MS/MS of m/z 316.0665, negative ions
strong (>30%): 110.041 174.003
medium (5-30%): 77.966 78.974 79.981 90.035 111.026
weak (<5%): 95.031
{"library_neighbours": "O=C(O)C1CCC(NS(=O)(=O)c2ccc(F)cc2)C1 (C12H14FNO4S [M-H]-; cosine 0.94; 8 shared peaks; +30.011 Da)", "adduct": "[M-H]-", "formula": "C13H16FNO5S", "fragments": "174.003 C6H5FNO2S-; 79.981 H2NO2S-; 78.974 HNO2S-", "smiles": "O=C(O)C1(CNS(=O)(=O)c2ccc(F)cc2)CCOCC1", "instrument": "Bruker timsTOF Pro 2", "collision_energy": "60 eV", "ccs": "166.0"}
